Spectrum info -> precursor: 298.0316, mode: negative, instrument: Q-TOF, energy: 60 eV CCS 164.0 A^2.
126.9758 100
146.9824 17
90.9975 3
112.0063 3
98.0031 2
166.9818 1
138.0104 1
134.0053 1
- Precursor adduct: [M-H]-
- Neutral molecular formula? C11H8ClF2N5O
- Interpreted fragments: 146.9824 C6H2ClF2-, 126.9758 C6HClF-
- Best-matching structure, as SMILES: O=C(NC1(c2nnn[nH]2)CC1)c1cc(F)c(Cl)cc1F
